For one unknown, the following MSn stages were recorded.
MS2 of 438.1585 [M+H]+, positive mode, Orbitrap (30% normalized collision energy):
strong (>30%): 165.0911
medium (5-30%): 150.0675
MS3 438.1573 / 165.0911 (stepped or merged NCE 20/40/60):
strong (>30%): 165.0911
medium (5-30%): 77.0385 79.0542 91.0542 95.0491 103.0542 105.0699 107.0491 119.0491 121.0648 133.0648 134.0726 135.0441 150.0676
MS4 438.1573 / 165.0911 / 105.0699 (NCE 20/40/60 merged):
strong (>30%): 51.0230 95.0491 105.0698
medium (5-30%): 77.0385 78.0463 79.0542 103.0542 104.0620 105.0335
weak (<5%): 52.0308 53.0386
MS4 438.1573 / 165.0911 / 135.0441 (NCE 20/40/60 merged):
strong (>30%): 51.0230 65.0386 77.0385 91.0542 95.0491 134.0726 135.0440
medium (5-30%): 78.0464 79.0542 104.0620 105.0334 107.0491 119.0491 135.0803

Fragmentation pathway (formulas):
C22H21FN5O4+, minus C12H8FN5O2 gives C10H13O2+, minus C2H4O2 gives C8H9+
C22H21FN5O4+, minus C12H8FN5O2 gives C10H13O2+, minus C2H6 gives C8H7O2+
Question: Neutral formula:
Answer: C22H20FN5O4
Question: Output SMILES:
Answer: c1(OC)ccc(CCNc2ncc3c(=O)n(-c4cccc(F)c4)c(=O)[nH]c3n2)cc1OC
